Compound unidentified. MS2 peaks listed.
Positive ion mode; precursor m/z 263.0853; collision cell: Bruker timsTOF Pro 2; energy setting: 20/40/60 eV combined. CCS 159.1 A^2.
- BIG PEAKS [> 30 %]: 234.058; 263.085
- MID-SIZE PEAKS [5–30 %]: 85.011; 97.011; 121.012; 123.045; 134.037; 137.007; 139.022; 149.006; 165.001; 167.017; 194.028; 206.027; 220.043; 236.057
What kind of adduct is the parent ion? [M+H]+. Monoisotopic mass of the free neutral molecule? 262.0776. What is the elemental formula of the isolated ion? C13H15N2O2S+. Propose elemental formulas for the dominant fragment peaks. 234.058 C12H12NO2S+, 220.043 C11H10NO2S+, 194.028 C9H8NO2S+. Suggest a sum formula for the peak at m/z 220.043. C11H10NO2S+. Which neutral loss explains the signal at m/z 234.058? CH3N. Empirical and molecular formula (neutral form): C13H14N2O2S. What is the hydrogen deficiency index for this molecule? 8. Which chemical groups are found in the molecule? phenol; secondary amine; benzene ring; pyrrolidine; thiazole. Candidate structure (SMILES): c1(O)ccc(-c2csc(C3CCNC3)n2)c(O)c1. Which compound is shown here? 4-[2-(pyrrolidin-3-yl)-1,3-thiazol-4-yl]benzene-1,3-diol.
